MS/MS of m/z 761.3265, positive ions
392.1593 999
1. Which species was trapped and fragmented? [2M+Na]+
2. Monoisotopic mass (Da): 369.1689
3. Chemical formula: C20H23N3O4
4. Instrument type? Bruker timsTOF Pro 2
5. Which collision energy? 20/40/60 eV combined
6. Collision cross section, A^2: 264.3
